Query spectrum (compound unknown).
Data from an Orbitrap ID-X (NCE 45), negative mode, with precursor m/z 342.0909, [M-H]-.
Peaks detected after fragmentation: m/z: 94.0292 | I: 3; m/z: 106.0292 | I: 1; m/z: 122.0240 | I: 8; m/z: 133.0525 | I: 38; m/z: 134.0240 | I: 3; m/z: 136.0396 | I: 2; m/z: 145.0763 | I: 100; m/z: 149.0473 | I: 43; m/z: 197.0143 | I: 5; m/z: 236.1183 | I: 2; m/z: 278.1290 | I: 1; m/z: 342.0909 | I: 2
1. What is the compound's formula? C17H17N3O3S
2. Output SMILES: CC(=O)Nc1ccc(S(=O)(=O)n2cnc3cc(C)c(C)cc32)cc1
